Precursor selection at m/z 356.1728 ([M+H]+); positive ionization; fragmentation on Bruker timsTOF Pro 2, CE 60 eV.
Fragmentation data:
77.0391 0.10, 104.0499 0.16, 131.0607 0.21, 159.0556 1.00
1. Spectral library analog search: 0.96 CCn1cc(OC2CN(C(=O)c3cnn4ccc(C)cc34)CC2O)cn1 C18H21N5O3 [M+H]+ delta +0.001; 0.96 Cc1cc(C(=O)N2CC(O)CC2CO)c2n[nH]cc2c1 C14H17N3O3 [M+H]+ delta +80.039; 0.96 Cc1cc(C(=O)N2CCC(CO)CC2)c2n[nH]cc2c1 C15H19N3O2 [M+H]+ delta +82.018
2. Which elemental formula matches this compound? C18H21N5O3
3. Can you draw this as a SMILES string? CCn1cc(OC2COCC2NC(=O)c2cnn3ccc(C)cc23)cn1
